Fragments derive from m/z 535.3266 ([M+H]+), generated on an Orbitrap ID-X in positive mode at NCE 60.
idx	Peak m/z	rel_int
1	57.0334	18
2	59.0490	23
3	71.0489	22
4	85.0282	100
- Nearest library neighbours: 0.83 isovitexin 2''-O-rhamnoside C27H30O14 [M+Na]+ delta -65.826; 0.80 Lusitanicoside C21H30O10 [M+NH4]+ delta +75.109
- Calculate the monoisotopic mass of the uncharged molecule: 534.3193
- Which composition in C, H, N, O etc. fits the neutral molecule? C30H46O8
- Biosynthetic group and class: Terpenoids / Steroids / Cardenolides
- Best-matching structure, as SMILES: COC1C(O)C(C)OC(OC2CCC3(C)C(CCC4C3CCC3(C)C(C5=CC(=O)OC5)CCC43O)C2)C1O
- Name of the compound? Neriifolin
